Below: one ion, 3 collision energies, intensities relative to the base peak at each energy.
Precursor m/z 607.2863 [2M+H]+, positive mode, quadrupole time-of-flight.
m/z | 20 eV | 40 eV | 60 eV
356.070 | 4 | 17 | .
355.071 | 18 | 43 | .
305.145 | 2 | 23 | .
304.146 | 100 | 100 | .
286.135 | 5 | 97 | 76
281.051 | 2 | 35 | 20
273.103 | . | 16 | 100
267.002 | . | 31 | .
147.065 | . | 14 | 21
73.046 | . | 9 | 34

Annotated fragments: 286.135 C16H17FN3O+, 273.103 C15H14FN2O2+, 73.046 C4H6F+
Which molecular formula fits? C16H18FN3O2
SMILES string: CNCC1CC(F)CN1C(=O)c1cc2ccccc2c(=O)[nH]1
Name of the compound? 3-[(2S,4S)-4-fluoro-2-[(methylamino)methyl]pyrrolidine-1-carbonyl]-1,2-dihydroisoquinolin-1-one
